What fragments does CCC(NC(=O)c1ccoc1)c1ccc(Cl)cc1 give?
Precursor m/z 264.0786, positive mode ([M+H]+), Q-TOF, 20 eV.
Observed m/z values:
153.0478 <100> [C9H10Cl+]; 125.0163 <79> [C7H6Cl+]; 112.0405 <52> [C5H6NO2+]; 95.0137 <7> [C5H3O2+]; 69.0340 <3> [C4H5O+]
CCS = 158.4
